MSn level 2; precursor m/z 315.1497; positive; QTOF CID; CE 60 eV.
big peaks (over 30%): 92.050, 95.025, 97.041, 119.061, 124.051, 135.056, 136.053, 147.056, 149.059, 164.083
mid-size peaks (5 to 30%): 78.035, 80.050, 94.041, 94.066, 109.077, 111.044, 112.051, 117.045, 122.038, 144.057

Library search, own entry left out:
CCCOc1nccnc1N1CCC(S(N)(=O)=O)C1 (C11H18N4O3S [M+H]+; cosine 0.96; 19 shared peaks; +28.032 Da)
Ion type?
[M+H]+
Calc. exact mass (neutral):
314.1413
Formula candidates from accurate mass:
C12H27ClN2O3S (-2.1 ppm), C13H22N4O3S (+3.7 ppm), C12H25Cl2FN4 (-5.1 ppm), C10H20F2N4O5 (+7.2 ppm), C12H21F3N2O4 (-9.3 ppm); 40 CHNOPSFCl formulas within 10 ppm
Write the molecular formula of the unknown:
C13H22N4O3S
What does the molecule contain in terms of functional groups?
sulfonamide, pyrrolidine
Compound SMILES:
c1(N2CCC(S(=O)(=O)NCC)C2)nccnc1OC(C)C
Common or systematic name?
N-ethyl-1-[3-(propan-2-yloxy)pyrazin-2-yl]pyrrolidine-3-sulfonamide
